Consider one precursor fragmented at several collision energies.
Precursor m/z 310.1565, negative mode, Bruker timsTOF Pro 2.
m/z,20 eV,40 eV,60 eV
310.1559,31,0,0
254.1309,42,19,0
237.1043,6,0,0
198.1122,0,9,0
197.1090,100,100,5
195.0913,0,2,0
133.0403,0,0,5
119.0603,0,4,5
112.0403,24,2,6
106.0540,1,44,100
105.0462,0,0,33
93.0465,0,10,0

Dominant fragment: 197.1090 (C13H13N2-) at low energy, 106.0540 (C6H6N2-) at high energy.
Name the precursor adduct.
[M-H]-
What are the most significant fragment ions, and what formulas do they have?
254.1309 C15H16N3O-; 197.1090 C13H13N2-; 112.0403 C5H6NO2-; 106.0540 C6H6N2-; 105.0462 C6H5N2-
Candidate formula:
C18H21N3O2
Structure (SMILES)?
c1cnc(NC(=O)CNC(=O)CC)cc1CCc1ccccc1
